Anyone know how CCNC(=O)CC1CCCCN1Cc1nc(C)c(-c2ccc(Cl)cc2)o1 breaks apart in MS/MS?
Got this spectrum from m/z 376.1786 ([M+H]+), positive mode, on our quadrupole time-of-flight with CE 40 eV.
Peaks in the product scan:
INTENSE, >30% at m/z 137.016 / 206.037 [C11H9ClNO+].
MODERATE, 5-30% at m/z 183.150 [C10H19N2O+] / 289.111 [C16H18ClN2O+].
FAINT, <5% at m/z 178.042 [C10H9ClN+].
CCS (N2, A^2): 196.7
